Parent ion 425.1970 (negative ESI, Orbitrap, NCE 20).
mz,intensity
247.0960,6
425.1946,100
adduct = [M-H]-
candidate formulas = C25H30O6 (+0.1 ppm), C16H32F2N6OS2 (-1.0 ppm), C18H27F5N4O2 (-2.7 ppm), C26H31FO2S (+3.3 ppm); 58 CHNOPSFCl formulas within 5 ppm
formula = C25H30O6
class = Phenylpropanoids and polyketides / Isocoumarins and derivatives
smiles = CCCCCc1cc2cc(O)cc(Oc3c(O)cc(O)cc3CCCCC)c2c(=O)o1
name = 8-(2,4-dihydroxy-6-pentylphenoxy)-6-hydroxy-3-pentyl-1H-isochromen-1-one
